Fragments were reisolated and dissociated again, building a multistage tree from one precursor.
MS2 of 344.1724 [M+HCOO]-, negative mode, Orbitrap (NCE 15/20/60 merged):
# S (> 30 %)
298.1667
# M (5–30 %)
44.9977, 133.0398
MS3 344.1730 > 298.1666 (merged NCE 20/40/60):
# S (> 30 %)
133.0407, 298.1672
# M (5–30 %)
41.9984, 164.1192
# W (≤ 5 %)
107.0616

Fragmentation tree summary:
C17H22N5O3- -(CH2O2)-> C16H20N5O-
Predicted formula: C16H21N5O
Top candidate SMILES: Cc1cc(NC(=O)N2CCC(Cc3cnn(C)c3)C2)ccn1
